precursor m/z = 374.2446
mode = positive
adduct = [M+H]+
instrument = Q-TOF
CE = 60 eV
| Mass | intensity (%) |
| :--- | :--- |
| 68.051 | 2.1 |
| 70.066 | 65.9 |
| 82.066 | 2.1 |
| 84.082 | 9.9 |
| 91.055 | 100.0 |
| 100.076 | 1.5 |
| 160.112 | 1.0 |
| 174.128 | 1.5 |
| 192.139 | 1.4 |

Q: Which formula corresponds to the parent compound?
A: C21H31N3O3
Q: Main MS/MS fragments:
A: 91.055 C7H7+, 84.082 C5H10N+, 70.066 C4H8N+
Q: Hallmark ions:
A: 91.055 = benzyl/tropylium; 84.082 = tetrahydropyridinium (piperidine type); 70.066 = pyrrolinium (proline/pyrrolidine immonium)
Q: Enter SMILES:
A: CC(C)NC(=O)N1CCCC1C(=O)N1CCC(OCc2ccccc2)CC1
